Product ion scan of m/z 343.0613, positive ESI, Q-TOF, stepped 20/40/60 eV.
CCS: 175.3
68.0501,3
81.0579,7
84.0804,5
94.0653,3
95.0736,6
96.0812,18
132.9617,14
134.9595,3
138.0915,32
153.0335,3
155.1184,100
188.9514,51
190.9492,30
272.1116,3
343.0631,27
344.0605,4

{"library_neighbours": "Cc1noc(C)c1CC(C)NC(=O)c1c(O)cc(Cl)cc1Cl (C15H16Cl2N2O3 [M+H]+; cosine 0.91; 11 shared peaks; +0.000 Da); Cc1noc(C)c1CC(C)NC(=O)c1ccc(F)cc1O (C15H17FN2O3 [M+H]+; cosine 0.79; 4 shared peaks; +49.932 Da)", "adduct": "[M+H]+", "formula": "C15H16Cl2N2O3", "fragments": "188.9514 C7H3Cl2O2+; 155.1184 C8H15N2O+; 138.0915 C8H12NO+; 132.9617 C5H3Cl2+; 96.0812 C6H10N+", "smiles": "N(CC(C)c1c(C)noc1C)C(=O)c1c(O)cc(Cl)cc1Cl", "name": "2,4-dichloro-N-[2-(3,5-dimethyl-1,2-oxazol-4-yl)propyl]-6-hydroxybenzamide"}
